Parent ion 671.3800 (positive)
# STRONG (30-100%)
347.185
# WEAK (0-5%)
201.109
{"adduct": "[2M+Na]+", "formula": "C19H24N4O", "precursor_ion": "C38H48N8NaO2+", "fragments": "347.185 C19H24N4NaO+", "rdbe": "10", "instrument": "Bruker timsTOF Pro 2", "collision_energy": "60 eV", "ccs": "258.5"}
